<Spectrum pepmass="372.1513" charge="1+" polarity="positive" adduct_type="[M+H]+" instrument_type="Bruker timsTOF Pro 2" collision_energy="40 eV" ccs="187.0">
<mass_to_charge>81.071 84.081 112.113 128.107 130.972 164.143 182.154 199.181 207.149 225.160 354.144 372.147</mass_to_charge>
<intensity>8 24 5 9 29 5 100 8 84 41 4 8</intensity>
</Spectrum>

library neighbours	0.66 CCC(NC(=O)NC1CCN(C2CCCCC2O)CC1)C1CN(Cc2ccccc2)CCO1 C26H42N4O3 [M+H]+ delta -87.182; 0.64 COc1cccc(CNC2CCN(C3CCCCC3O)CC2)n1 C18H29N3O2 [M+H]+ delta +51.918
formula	C17H26ClN3O2S
fragments	225.160 C12H21N2O2+, 207.149 C12H19N2O+, 182.154 C11H20NO+, 130.972 C5H4ClS+, 84.081 C5H10N+
diagnostic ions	84.081 = tetrahydropyridinium (piperidine type)
smiles	O=C(NCc1ccc(Cl)s1)NC1CCN(C2CCCCC2O)CC1
